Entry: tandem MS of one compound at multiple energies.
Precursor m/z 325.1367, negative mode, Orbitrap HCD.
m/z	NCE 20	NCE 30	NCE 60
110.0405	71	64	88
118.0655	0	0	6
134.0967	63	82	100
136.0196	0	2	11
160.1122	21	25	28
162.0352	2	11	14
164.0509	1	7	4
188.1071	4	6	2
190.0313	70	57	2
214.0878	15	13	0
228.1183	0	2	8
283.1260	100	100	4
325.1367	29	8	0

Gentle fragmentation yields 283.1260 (C17H16FN2O-) as the main ion, while stronger fragmentation makes 134.0967 (C9H12N-) the main ion.
Which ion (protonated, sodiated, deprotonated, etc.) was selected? [M-H]-
Main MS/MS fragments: 283.1260 C17H16FN2O-, 214.0878 C13H12NO2-, 190.0313 C10H5FNO2-, 160.1122 C11H14N-, 134.0967 C9H12N-, 110.0405 C6H5FN-
Which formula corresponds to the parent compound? C19H19FN2O2
Structure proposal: CC(C)c1ccc(NC2CC(=O)N(c3ccc(F)cc3)C2=O)cc1
